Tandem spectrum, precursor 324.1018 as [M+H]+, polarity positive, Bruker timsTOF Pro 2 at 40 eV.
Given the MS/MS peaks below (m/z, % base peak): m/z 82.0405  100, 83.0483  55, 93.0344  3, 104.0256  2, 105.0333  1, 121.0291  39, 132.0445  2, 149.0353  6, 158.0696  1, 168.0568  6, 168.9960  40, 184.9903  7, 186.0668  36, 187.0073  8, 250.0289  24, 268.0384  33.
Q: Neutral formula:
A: C14H17N3O4S
Q: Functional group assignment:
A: carboxylic acid, aniline nitrogen, sulfonamide, benzene ring, pyrazole
Q: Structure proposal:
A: CC(C)(C)n1cc(NS(=O)(=O)c2ccc(C(=O)O)cc2)cn1
Q: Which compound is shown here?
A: 4-[(1-tert-butyl-1H-pyrazol-4-yl)sulfamoyl]benzoic acid
